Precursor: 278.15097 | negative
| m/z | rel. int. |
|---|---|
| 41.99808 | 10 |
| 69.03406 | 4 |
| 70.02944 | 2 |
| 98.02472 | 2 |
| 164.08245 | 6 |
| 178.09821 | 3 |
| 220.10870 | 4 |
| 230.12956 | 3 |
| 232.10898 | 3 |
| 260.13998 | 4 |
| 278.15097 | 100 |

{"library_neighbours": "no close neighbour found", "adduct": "[M-H]-", "neutral_mass": "279.1583", "candidate_formulas": "C14H21N3O3 (-0.2 ppm), C12H23F2N3S (+0.6 ppm), C9H22ClN7O (+2.9 ppm), C8H22N7O2P (+3.5 ppm); 5 CHNOPSFCl formulas within 5 ppm", "formula": "C14H21N3O3", "precursor_ion": "C14H20N3O3-", "diagnostic_ions": "41.99808 = cyanate", "smiles": "CN(C)c1ccc(C(=O)NCC2(O)CCOCC2)cn1", "instrument": "Orbitrap ID-X", "collision_energy": "stepped or merged NCE 20/45/60"}
